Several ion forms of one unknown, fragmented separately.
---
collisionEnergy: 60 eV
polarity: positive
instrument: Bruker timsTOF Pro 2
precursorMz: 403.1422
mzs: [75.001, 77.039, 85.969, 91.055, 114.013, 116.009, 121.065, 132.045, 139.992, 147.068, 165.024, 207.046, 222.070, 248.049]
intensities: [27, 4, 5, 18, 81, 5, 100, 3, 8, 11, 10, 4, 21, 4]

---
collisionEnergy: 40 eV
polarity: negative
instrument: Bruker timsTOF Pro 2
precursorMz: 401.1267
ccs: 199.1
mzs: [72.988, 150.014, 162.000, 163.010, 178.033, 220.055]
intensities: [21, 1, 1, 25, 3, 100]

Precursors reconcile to 402.1349 from 403.1422 as [M+H]+; 402.1340 from 401.1267 as [M-H]-.
1. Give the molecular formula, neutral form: C17H21F3N4O2S
2. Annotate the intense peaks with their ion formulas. from the [M+H]+ precursor, 248.049 C11H10N3O2S+; 139.992 C4H2N3OS+; 114.013 C3H4N3S+; 91.055 C7H7+; 77.039 C6H5+
3. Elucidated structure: COc1cccc(Cc2nnc(NC(=O)NC(C(C)(C)C)C(F)(F)F)s2)c1
4. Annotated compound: 1-{5-[(3-methoxyphenyl)methyl]-1,3,4-thiadiazol-2-yl}-3-(1,1,1-trifluoro-3,3-dimethylbutan-2-yl)urea
